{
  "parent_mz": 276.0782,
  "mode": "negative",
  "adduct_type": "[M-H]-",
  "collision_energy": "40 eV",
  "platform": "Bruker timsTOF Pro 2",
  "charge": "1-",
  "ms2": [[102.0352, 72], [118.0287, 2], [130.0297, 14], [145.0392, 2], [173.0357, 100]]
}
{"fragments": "173.0357 C9H5N2O2-; 130.0297 C8H4NO-; 102.0352 C7H4N-", "formula": "C16H11N3O2", "rdbe": "13", "groups": "amide, lactam, nitrile, benzene ring", "name": "4-cyano-N-(2-oxo-2,3-dihydro-1H-indol-5-yl)benzamide", "smiles": "N#Cc1ccc(C(=O)Nc2ccc3c(c2)CC(=O)N3)cc1"}
